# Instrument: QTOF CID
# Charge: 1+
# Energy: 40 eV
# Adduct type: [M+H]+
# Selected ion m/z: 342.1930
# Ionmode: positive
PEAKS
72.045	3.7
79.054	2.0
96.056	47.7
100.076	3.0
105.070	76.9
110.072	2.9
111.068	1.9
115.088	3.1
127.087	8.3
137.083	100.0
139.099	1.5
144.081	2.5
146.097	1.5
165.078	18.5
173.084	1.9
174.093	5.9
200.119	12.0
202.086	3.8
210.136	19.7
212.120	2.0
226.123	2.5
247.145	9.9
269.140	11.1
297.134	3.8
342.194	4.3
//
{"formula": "C18H23N5O2", "precursor_ion": "C18H24N5O2+", "smiles": "Cc1ccccc1CC(=O)N1Cc2nnc(C)n2CC1C(=O)N(C)C"}
